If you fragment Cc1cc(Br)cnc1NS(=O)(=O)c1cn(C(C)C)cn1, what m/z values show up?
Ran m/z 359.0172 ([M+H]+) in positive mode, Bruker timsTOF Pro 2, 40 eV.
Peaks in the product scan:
MZ=70.066|INT=4
MZ=87.001|INT=7
MZ=107.060|INT=6
MZ=109.076|INT=16
MZ=111.091|INT=3
MZ=114.996|INT=4
MZ=130.991|INT=48
MZ=149.003|INT=7
MZ=157.959|INT=3
MZ=158.968|INT=4
MZ=173.039|INT=67
MZ=185.979|INT=100
MZ=191.049|INT=8
